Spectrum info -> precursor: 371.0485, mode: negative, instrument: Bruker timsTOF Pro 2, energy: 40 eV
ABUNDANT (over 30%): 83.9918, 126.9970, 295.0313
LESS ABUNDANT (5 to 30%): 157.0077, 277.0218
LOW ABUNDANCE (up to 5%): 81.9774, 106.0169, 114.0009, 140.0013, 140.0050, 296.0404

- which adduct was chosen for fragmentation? [M+HCOO]-
- Proposed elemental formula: C14H15ClN2O3S
- Known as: N-[2-(4-chlorophenyl)-3-hydroxypropyl]-2-(hydroxymethyl)-1,3-thiazole-4-carboxamide
- Structural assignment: O=C(NCC(CO)c1ccc(Cl)cc1)c1csc(CO)n1
